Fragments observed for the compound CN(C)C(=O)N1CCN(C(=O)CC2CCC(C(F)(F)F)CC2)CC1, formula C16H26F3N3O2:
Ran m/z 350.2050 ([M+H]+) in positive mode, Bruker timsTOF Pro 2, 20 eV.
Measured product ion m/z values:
# m/z	I	Annotation
72.045	0.06	C3H6NO+
113.072	0.11	C5H9N2O+
158.130	1.00	C7H16N3O+
193.084	0.02	C9H12F3O+
305.147	0.04	C14H20F3N2O2+
350.205	0.19	C16H27F3N3O2+
CCS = 178.5
